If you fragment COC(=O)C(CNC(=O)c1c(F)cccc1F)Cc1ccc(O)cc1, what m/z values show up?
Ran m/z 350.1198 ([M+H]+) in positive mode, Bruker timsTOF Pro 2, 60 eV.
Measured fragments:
strong (>30%): 77.039 [C6H5+] 79.055 [C6H7+] 105.070 [C8H9+] 107.050 [C7H7O+] 133.065 [C9H9O+] 141.015 [C7H3F2O+]
medium (5-30%): 103.055 [C8H7+] 113.020 [C6H3F2+] 115.055 131.050 [C9H7O+]
